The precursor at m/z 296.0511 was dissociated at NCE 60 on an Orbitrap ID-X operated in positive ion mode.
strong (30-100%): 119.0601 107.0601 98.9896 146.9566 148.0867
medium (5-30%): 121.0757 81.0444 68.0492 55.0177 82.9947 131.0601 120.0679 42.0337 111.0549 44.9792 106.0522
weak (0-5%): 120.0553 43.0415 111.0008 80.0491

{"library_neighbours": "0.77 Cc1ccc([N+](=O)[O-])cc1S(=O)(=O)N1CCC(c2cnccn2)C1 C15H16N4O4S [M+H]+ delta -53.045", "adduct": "[M+H]+", "formula": "C12H13N3O2S2", "smiles": "O=S(=O)(c1cccs1)N1CCC(c2cnccn2)C1"}
